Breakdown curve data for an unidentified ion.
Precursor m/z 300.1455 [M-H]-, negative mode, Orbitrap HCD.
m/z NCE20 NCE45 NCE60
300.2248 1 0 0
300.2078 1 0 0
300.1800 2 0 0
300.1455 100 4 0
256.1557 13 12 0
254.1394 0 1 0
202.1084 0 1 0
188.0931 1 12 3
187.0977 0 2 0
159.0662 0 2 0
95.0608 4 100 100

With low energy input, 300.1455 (C15H18N5O2-) is the prominent product ion; with high energy input, 95.0608 (C5H7N2-) is.
fragments: 256.1557 C14H18N5-, 188.0931 C9H10N5-, 95.0608 C5H7N2-
formula: C15H19N5O2
smiles: Cc1cc(C)n(-c2ccc(N3CCCC(C(=O)O)C3)nn2)n1
